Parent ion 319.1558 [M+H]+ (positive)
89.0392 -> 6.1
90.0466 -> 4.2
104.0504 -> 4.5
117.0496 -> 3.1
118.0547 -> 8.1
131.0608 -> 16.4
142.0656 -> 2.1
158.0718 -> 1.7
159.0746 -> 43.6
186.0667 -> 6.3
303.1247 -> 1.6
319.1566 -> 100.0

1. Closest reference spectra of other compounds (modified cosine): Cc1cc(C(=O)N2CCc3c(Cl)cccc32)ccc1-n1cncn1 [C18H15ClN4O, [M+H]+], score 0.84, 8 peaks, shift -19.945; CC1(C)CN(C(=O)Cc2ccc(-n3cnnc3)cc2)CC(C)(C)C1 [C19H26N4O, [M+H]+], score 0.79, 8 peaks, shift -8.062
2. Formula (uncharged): C19H18N4O
3. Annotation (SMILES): Cc1cc(C(=O)N2CC(C)c3ccccc32)ccc1-n1cncn1
4. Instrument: Bruker timsTOF Pro 2
5. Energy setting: stepped 20/40/60 eV
6. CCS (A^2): 190.1
